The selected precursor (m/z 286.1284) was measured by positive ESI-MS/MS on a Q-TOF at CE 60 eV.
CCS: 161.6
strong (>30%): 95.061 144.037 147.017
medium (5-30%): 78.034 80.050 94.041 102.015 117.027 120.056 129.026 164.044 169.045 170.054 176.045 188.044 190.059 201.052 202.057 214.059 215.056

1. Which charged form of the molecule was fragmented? [M+H]+
2. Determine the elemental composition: C12H14F3N5
3. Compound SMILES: CCn1nc(C)c(Nc2nccc(C(F)(F)F)n2)c1C
4. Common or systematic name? N-(1-ethyl-3,5-dimethyl-1H-pyrazol-4-yl)-4-(trifluoromethyl)pyrimidin-2-amine
